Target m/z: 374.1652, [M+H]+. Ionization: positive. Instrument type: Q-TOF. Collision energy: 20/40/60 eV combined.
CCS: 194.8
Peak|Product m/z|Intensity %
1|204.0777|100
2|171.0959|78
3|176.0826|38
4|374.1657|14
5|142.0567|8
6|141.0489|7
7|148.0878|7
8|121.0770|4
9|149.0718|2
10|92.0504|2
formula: C18H23N5O2S
rdbe: 10
smiles: CCC(C)c1csc(N(C)C(=O)Cc2c(C)nc3cc(=O)[nH]n3c2C)n1
